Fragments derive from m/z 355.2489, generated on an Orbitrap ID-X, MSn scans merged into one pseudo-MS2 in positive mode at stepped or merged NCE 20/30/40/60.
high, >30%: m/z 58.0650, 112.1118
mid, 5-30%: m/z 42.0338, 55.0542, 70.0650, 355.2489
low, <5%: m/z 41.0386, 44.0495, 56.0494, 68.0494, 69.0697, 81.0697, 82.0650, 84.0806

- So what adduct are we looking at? [M+H]+
- Formula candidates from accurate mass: C11H28F2N10O (+0.2 ppm), C21H38S2 (+0.4 ppm), C21H30N4O (-1.0 ppm), C13H32ClFN8 (-1.8 ppm), C18H36F2O2S (+3.4 ppm); 11 CHNOPSFCl formulas within 5 ppm
- Neutral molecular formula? C21H30N4O
- Annotated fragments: 112.1118 C7H14N+, 70.0650 C4H8N+, 58.0650 C3H8N+
- Structurally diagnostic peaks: 84.0806 = tetrahydropyridinium (piperidine type)
- What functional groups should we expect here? amide, tertiary amine, benzene ring, indole, piperidine, piperazine
- 2D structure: Cc1ccc2[nH]c(C(=O)N3CCN(CC4CCCCN4C)CC3)cc2c1
